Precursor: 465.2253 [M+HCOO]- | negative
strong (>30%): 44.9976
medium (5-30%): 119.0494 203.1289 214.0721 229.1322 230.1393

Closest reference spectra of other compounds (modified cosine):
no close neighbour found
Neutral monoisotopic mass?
420.2274
What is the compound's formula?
C23H28N6O2
Formula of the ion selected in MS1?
C24H29N6O4-
Unsaturation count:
13
Give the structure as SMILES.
COc1ccc(CCC(=O)Nc2cnn(-c3ncncc3N3CCC(C)CC3)c2)cc1
Compound:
3-(4-METHOXYPHENYL)-N-{1-[5-(4-METHYLPIPERIDIN-1-YL)PYRIMIDIN-4-YL]-1H-PYRAZOL-4-YL}PROPANAMIDE
Which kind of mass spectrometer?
Orbitrap ID-X
Energy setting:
60% (normalized)
